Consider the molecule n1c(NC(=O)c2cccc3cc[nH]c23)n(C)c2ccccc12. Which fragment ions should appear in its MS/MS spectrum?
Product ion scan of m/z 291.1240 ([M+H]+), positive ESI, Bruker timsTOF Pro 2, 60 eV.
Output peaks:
strong (>30%): 116.0501 [C8H6N+]
medium (5-30%): 148.0875 [C8H10N3+] 144.0451 [C9H6NO+] 133.0640 89.0391
weak (<5%): 131.0610 [C8H7N2+] 107.0609
